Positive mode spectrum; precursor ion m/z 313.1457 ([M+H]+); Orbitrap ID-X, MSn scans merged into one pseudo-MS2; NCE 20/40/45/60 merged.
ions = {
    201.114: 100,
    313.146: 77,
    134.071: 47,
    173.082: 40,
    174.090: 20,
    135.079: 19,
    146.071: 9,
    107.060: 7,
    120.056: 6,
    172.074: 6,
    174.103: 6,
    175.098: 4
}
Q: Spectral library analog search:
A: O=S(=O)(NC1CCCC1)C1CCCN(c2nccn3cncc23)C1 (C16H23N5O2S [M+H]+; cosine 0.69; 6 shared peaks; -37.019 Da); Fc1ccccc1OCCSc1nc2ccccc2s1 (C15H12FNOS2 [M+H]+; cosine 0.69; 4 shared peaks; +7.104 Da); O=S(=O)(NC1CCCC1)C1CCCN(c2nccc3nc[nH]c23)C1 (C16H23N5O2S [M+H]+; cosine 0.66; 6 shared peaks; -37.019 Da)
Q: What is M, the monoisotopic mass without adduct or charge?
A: 312.1386
Q: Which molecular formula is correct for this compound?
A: C17H17FN4O
Q: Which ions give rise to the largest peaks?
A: 201.114 C11H13N4+; 174.090 C9H10N4+; 173.082 C9H9N4+
Q: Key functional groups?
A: benzene ring, pyrazole, aryl fluoride
Q: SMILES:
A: c1cn2nc(C3CC3)cc2c(NCCOc2ccc(F)cc2)n1
